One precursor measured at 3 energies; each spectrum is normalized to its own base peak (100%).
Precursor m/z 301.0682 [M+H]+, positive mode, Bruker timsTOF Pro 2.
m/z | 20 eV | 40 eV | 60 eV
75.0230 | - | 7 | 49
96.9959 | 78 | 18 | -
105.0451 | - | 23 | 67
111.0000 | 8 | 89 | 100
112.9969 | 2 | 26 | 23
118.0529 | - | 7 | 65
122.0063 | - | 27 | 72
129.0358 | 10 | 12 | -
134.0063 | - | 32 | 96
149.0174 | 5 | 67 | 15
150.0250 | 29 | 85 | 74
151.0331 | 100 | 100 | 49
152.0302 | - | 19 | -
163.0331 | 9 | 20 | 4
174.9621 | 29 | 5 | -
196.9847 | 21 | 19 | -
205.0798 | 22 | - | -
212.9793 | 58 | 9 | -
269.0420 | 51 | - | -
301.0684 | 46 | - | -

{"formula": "C12H16N2O3S2", "smiles": "CCC(CS(=O)(=O)Nc1nsc2ccccc12)OC"}
